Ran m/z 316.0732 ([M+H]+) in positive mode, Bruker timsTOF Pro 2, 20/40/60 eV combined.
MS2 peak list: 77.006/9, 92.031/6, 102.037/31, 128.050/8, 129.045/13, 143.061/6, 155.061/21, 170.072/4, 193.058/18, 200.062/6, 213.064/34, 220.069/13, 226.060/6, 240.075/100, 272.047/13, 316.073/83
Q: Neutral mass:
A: 315.0653
Q: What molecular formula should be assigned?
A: C13H12F3N3OS
Q: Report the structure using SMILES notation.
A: FC(F)(F)c1nc(N2CCS(=O)CC2)c2ccccc2n1
